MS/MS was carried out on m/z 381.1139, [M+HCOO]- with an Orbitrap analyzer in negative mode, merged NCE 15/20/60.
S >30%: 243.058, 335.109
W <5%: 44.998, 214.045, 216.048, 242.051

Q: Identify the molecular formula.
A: C17H16N6S
Q: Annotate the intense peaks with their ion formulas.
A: 335.109 C17H15N6S-
Q: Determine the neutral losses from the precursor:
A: CH2O2 (formic acid from the adduct) to 335.109
Q: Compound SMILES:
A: n1c(CC)nc(Nc2cnn(Cc3ccccn3)c2)c2ccsc12
